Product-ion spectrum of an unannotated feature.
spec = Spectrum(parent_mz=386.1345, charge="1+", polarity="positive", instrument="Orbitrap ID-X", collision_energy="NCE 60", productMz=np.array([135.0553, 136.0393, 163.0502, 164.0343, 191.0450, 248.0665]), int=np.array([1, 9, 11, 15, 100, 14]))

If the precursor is [M+H]+, then M = 386.1345 - 1.0073 = 385.1272 Da.
Q: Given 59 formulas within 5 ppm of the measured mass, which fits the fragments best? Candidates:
C17H21F2N3O3S +0.1 ppm, 100%
C19H19N3O6 -0.4 ppm, 100%
C14H20ClN7O4 +1.8 ppm, 100%
C12H19N9O4S -2.2 ppm, 100%
C13H20N7O5P +2.3 ppm, 100%
Coverage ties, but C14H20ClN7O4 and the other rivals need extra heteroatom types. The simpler C19H19N3O6 is right (-0.4 ppm; RDBE 12).
Observed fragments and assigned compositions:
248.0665 C11H10N3O4+, loss of C8H10O2
191.0450 C9H7N2O3+, loss of C10H13NO3
163.0502 C8H7N2O2+, loss of C11H13NO4
136.0393 C7H6NO2+, loss of C12H14N2O4
The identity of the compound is c1ccc(OC)c(OC)c1C1C2=C(COC2=O)Nc2c1c(=O)n(C)c(=O)n2C, formula C19H19N3O6.
